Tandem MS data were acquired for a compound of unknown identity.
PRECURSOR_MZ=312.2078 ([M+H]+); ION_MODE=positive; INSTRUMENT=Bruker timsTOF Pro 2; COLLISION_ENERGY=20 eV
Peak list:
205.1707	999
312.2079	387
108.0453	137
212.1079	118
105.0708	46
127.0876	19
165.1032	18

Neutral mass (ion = [M+H]+): 312.2078 - 1.0073 = 311.2005 Da.
Mass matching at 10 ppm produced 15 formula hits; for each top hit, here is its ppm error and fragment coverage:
C16H26FN3O2 -1.2 ppm, 91%
C11H27ClFN7 +1.5 ppm, 95%
C19H25N3O +2.4 ppm, 100%
C12H22FN9 +7.4 ppm, 87%
C16H29N3OS -8.4 ppm, 91%
In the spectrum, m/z 127.0876 is attributed to C6H11N2O+ from C19H25N3O, which C11H27ClFN7 cannot reproduce.
Going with C19H25N3O here - most fragments fit it, +2.4 ppm off, RDBE 9.
Key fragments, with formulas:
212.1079 C14H14NO+, loss of C5H12N2
205.1707 C13H21N2+, loss of C6H5NO
108.0453 C6H6NO+, loss of C13H20N2
105.0708 C8H9+, loss of C11H17N3O
Output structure Cc1ccc(CN2CCCN(C(=O)c3c[nH]cc3C)CC2)cc1, formula C19H25N3O.
